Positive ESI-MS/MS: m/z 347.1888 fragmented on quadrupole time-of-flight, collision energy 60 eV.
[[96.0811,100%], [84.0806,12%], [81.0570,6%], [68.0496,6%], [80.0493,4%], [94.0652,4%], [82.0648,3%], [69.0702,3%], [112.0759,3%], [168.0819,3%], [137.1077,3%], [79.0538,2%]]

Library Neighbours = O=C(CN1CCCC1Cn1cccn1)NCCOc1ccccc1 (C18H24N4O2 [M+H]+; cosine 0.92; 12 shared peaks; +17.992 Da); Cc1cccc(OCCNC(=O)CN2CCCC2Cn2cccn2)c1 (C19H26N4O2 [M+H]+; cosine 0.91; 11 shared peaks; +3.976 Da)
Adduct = [M+H]+
Neutral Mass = 346.1805
Formula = C18H23FN4O2
Fragments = 96.0811 C6H10N+, 84.0806 C5H10N+, 68.0496 C4H6N+
Groups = amide; tertiary amine; benzene ring; pyrrolidine; pyrazole; aryl fluoride
Smiles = O(CCNC(=O)CN1CCCC1Cn1cccn1)c1ccc(F)cc1
